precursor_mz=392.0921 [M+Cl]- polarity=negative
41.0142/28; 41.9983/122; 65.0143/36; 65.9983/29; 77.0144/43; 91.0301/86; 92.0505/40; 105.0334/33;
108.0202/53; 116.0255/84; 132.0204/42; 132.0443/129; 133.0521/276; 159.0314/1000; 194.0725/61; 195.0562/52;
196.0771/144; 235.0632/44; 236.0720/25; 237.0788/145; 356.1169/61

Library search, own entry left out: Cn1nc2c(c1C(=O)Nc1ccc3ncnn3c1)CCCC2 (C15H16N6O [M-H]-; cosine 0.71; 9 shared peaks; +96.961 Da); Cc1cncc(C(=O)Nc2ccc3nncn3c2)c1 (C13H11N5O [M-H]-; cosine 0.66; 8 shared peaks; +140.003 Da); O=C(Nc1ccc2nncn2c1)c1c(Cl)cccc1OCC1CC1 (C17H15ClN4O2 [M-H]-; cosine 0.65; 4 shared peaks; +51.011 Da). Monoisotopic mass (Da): 357.1226. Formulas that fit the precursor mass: C20H15N5O2 (+0.3 ppm), C16H20FNO7 (+0.9 ppm), C11H21ClF5N3O2 (-4.3 ppm), C11H20F5NO6 (+4.5 ppm); 37 CHNOPSFCl formulas within 5 ppm. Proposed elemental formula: C20H15N5O2. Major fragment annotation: 237.0788 C13H9N4O-; 196.0771 C13H10NO-; 159.0314 C7H3N4O-; 133.0521 C6H5N4-; 132.0443 C6H4N4-. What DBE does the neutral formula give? 16. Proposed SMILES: O=C(Nc1ccccc1)c1cccc(C(=O)Nc2ccc3nncn3c2)c1. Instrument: Orbitrap ID-X. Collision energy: NCE 60.
